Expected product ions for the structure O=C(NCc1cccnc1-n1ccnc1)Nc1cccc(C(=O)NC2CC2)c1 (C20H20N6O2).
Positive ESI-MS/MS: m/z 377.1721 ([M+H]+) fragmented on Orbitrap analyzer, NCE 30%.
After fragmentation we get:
high at m/z 320.1142 [C17H14N5O2+]; 201.0771 [C10H9N4O+]; 120.0443 [C7H6NO+].
mid at m/z 377.1718 [C20H21N6O2+]; 359.1612 [C20H19N6O+]; 241.1086 [C13H13N4O+]; 175.0980 [C9H11N4+]; 158.0713 [C9H8N3+].
